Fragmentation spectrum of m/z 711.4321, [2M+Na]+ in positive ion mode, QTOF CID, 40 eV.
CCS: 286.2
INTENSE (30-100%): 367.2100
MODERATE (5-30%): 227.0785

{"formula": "C19H28N4O2", "fragments": "367.2100 C19H28N4NaO2+"}
